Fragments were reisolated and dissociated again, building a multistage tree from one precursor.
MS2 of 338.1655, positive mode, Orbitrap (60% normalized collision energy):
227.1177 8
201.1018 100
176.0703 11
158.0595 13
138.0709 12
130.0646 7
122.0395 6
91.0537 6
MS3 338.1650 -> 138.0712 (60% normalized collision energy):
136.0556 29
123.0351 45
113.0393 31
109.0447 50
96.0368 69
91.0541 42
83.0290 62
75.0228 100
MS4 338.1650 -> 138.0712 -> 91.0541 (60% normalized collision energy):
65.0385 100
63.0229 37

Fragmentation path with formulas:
C20H21FN3O+ -(C12H12N2O)-> C8H9FN+ -(CH2FN)-> C7H7+
Adduct: [M+H]+
Formula: C20H20FN3O
Smiles: Cc1cc(N2CCN(c3ccc(F)cc3)CC2)nc2cc(O)ccc12
